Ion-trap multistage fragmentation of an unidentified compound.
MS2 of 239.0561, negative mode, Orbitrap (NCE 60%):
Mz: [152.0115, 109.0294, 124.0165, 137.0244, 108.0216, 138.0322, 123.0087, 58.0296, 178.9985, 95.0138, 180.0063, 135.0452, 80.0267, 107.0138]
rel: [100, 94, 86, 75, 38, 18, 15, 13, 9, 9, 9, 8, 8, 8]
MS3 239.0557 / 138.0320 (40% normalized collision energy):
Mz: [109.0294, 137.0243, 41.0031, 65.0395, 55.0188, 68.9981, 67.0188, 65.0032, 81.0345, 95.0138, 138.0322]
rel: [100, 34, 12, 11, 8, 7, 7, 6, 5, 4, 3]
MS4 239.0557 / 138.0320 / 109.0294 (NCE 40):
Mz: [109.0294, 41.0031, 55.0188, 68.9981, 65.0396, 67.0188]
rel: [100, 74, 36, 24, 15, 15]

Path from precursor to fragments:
C11H11O6-, minus C4H5O3 gives C7H6O3-, minus CHO gives C6H5O2-
adduct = [M-H]-
formula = C11H12O6
class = Benzene and substituted derivatives / Benzoic acids and derivatives
smiles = COc1c(O)cc2c(c1O)C(C(C)O)OC2=O
name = 4,6-dihydroxy-3-(1-hydroxyethyl)-5-methoxy-3H-2-benzofuran-1-one
